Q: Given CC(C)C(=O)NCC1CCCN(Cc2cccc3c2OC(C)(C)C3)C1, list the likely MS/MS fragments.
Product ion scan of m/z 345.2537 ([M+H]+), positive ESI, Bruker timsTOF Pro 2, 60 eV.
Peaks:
m/z,Height,ion
91.055,68,C7H7+
105.071,19,C8H9+
119.050,100,C8H7O+
128.063,5,C10H8+
133.066,7,C9H9O+
133.102,6,C10H13+
146.073,5,C10H10O+
161.097,39,C11H13O+
Collision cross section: 184.9
